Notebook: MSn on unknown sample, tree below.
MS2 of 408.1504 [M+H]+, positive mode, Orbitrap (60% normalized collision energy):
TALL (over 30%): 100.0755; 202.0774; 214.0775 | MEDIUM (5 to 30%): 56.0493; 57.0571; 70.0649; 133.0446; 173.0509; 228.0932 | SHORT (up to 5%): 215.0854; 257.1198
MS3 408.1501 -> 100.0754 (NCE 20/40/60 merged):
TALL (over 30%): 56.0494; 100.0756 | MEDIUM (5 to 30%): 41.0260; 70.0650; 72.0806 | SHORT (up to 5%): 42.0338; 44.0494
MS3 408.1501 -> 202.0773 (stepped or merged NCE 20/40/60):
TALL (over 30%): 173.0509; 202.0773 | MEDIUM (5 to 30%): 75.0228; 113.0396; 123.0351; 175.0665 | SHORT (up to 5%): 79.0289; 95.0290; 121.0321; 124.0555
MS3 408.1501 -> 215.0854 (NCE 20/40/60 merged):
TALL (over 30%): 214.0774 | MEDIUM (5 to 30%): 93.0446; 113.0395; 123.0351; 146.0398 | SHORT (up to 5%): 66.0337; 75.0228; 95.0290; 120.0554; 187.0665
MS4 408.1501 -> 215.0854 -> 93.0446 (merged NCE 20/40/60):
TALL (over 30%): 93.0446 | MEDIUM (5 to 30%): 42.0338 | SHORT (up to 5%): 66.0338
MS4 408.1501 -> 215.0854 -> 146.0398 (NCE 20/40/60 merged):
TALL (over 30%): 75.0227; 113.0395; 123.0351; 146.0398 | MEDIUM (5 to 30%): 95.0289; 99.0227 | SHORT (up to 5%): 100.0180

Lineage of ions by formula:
C18H23FN5O3S+ -(C7H14N2O3S)-> C11H9FN3+
FORMULA: C18H22FN5O3S
SMILES: CN(C1CN(c2ccc(-c3ccc(F)cc3)nn2)C1)S(=O)(=O)N1CCOCC1
